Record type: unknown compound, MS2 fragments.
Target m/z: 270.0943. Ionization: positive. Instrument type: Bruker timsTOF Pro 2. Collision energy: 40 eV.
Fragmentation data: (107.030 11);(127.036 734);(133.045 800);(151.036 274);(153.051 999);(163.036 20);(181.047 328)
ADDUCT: [M+H]+
FORMULA: C13H13F2NO3
SMILES: C1(c2cc(F)ccc2F)CC1C(=O)NCCC(=O)O
